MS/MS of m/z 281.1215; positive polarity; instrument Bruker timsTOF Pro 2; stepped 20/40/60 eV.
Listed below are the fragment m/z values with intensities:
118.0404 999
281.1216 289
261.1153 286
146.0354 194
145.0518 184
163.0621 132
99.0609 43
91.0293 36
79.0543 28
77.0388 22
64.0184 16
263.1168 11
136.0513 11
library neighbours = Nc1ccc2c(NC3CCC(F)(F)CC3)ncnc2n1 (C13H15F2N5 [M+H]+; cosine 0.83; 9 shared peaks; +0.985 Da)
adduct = [M+H]+
formula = C13H14F2N4O
precursor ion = C13H15F2N4O+
fragments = 261.1153 C13H14FN4O+; 163.0621 C7H7N4O+; 146.0354 C7H4N3O+; 118.0404 C6H4N3+; 99.0609 C6H8F+
groups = amide; pyridine; imidazole
smiles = O=C(NC1CCC(F)(F)CC1)c1ccc2nc[nH]c2n1
